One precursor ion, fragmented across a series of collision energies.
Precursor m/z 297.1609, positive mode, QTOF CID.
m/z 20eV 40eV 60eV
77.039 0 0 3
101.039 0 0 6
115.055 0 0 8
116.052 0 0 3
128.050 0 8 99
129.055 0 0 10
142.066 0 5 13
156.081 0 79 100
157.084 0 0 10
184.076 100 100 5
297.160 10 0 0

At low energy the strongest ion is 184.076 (C12H10NO+), but at high energy 156.081 (C11H10N+) outgrows it.
Q: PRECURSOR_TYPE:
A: [M+H]+
Q: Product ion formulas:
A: 184.076 C12H10NO+, 156.081 C11H10N+, 142.066 C10H8N+, 128.050 C9H6N+
Q: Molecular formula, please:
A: C18H20N2O2
Q: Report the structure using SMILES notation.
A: O=C(CCc1ccc2ccccc2n1)N1CC(O)C2(CC2)C1
